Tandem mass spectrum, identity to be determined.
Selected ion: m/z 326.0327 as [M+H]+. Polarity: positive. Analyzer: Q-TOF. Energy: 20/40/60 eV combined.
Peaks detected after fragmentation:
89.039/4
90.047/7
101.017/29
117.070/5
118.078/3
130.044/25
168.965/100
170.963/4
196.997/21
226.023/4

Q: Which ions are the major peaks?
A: 168.965 C7H6Br+; 130.044 C4H8N3S+; 101.017 C3H5N2S+
Q: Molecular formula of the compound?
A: C13H16BrN3S
Q: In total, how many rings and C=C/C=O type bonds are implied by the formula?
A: 7
Q: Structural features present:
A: secondary amine, benzene ring, aryl bromide
Q: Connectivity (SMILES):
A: CCC(NCc1nnc(C)s1)c1ccccc1Br
